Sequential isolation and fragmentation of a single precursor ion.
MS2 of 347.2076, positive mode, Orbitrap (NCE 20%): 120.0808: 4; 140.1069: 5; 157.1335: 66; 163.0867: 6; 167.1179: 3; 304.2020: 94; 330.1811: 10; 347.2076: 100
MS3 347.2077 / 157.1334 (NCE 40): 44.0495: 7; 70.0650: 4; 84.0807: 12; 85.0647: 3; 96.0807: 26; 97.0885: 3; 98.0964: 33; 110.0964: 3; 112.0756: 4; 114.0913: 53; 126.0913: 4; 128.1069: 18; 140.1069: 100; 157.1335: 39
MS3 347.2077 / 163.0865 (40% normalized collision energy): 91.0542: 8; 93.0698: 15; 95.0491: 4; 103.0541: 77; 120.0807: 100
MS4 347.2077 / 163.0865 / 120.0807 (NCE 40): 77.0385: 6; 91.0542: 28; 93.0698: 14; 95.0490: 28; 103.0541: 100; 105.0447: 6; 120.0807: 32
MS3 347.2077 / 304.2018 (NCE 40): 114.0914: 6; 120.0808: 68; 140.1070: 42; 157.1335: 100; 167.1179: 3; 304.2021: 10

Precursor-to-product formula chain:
C18H27N4O3+, minus C10H10N2O2 gives C8H17N2O+
C18H27N4O3+, minus C9H16N2O2 gives C9H11N2O+, minus CHNO gives C8H10N+
C18H27N4O3+, minus CHNO gives C17H26N3O2+
Which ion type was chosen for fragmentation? [M+H]+. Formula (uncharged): C18H26N4O3. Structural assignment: C(NC(=O)C(Cc1ccccc1)NC(N)=O)C1CN2CCCC2CO1.
